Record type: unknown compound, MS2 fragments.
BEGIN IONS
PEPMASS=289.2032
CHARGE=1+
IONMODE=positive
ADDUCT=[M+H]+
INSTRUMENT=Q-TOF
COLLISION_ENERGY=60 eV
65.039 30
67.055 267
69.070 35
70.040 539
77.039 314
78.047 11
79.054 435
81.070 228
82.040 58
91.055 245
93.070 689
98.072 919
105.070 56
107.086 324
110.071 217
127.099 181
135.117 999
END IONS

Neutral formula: C16H24N4O. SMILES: CCn1cnnc1CNC(=O)C1C2CC3CC(C2)CC1C3.
